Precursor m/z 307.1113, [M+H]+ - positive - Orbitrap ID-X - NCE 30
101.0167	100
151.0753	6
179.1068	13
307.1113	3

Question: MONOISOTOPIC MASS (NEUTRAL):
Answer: 306.1038
Question: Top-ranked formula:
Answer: C15H18N2O3S
Question: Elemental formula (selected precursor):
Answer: C15H19N2O3S+
Question: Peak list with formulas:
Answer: 179.1068 C11H15O2+; 151.0753 C9H11O2+; 101.0167 C3H5N2S+
Question: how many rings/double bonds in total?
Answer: 8
Question: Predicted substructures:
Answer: amide; benzene ring; thiazole
Question: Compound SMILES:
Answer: c1(OCC)cc(CC(=O)Nc2nccs2)ccc1OCC
